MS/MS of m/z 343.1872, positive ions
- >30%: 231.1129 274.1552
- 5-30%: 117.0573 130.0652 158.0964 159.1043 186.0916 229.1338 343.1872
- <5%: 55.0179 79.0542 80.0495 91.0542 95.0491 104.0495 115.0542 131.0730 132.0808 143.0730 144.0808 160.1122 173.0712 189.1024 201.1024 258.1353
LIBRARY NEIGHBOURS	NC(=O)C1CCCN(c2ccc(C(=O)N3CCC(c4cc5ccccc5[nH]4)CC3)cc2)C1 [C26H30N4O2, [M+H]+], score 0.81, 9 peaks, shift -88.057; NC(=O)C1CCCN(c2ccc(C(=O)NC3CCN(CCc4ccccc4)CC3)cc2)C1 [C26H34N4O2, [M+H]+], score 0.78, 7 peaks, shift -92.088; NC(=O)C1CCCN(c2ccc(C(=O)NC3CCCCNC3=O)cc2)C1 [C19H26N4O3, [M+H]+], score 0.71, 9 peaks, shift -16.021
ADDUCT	[M+H]+
NEUTRAL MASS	342.1804
CANDIDATE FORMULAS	C17H22N6O2 (-1.5 ppm), C15H32FO3PS (+1.6 ppm), C19H25F3O2 (-2.2 ppm), C19H31ClOS (+4.4 ppm), C17H24F6 (+5.0 ppm); 25 CHNOPSFCl formulas within 5 ppm
FORMULA	C17H22N6O2
SMILES	NC(=O)C1CCCN(c2ccc(C(=O)NCCn3cncn3)cc2)C1
NAME	1-(4-{[2-(1H-1,2,4-triazol-1-yl)ethyl]carbamoyl}phenyl)piperidine-3-carboxamide
INSTRUMENT	Orbitrap ID-X, MSn scans merged into one pseudo-MS2
COLLISION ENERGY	NCE 15/20/40/60 merged
